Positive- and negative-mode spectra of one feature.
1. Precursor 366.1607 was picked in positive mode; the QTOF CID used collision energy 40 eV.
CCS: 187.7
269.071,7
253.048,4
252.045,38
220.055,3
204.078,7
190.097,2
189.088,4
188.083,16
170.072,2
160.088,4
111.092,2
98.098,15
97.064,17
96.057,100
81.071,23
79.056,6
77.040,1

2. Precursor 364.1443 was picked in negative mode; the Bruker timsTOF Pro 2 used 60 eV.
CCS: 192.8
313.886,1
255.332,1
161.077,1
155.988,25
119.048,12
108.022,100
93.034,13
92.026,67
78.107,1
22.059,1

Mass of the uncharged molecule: 365.1534 from 366.1607 as [M+H]+, 365.1516 from 364.1443 as [M-H]-.
- So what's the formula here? C16H23N5O3S
- Interpreted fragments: from the [M-H]- precursor, 93.034 C6H5O-, 92.026 C4H2N3-
- Suggested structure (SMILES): Cn1ncnc1COc1ccc(S(=O)(=O)NC2CCCC2CN)cc1
